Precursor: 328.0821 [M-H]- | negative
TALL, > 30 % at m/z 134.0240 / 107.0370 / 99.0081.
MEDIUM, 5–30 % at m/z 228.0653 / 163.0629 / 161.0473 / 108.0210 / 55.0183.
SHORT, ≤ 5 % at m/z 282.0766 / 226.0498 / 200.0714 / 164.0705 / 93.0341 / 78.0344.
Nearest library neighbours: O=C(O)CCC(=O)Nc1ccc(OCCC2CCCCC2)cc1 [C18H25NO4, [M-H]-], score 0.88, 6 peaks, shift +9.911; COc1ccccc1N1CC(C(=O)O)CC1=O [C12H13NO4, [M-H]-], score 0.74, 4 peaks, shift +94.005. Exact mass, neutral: 329.0899. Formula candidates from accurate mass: C11H16N5O5P (+1.4 ppm), C17H15NO6 (-1.7 ppm), C13H12ClN9 (-3.2 ppm), C15H15ClF3N3 (-3.9 ppm); 32 CHNOPSFCl formulas within 5 ppm. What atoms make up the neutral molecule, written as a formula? C17H15NO6. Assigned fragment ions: 228.0653 C13H10NO3-, 163.0629 C9H9NO2-, 161.0473 C9H7NO2-, 134.0240 C7H4NO2-, 108.0210 C6H4O2-, 107.0370 C6H5NO-, 99.0081 C4H3O3-, 55.0183 C3H3O-. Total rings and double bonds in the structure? 11. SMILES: O=C(O)CCC(=O)Nc1ccc(Oc2ccc3c(c2)OCO3)cc1. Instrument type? Orbitrap ID-X. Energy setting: NCE 60%.
